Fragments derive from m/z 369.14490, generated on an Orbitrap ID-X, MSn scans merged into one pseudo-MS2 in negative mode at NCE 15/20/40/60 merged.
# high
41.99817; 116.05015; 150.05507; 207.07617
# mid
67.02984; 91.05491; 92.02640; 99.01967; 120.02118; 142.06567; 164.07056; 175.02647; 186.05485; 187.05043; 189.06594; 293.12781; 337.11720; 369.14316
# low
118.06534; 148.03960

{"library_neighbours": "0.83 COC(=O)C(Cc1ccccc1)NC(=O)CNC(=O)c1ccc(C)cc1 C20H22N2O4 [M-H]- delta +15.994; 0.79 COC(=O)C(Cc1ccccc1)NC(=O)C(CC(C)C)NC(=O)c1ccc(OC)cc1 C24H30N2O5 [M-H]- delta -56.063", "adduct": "[M-H]-", "candidate_formulas": "C17H26ClF3O3 (-0.2 ppm), C20H22N2O5 (-1.9 ppm), C10H24Cl2N10O (+2.7 ppm), C11H24F2N8S2 (-3.1 ppm), C19H25F2O3P (+3.3 ppm); 42 CHNOPSFCl formulas within 5 ppm", "formula": "C20H22N2O5", "precursor_ion": "C20H21N2O5-", "diagnostic_ions": "41.99817 = cyanate", "smiles": "COC(=O)C(Cc1ccccc1)NC(=O)CNC(=O)c1ccc(OC)cc1"}
